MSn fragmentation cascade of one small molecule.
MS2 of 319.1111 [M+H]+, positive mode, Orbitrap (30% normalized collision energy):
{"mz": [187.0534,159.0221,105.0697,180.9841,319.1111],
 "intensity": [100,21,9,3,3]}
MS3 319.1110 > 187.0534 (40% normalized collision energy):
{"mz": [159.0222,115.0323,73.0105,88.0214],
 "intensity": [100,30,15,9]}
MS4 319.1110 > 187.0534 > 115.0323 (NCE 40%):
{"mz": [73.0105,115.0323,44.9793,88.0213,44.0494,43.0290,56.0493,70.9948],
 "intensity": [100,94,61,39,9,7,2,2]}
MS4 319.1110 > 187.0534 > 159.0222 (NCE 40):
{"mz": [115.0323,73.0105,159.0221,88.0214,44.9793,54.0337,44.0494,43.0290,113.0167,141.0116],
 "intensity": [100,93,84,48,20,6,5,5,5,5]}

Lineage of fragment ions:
C16H19N2O3S+ -(C9H8O)-> C7H11N2O2S+ -(C3H4O2)-> C4H7N2S+
C16H19N2O3S+ -(C9H8O)-> C7H11N2O2S+ -(C2H4)-> C5H7N2O2S+
{"formula": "C16H18N2O3S", "smiles": "c1cccc(CCC(=O)Nc2nc(C)c(C(=O)OCC)s2)c1"}
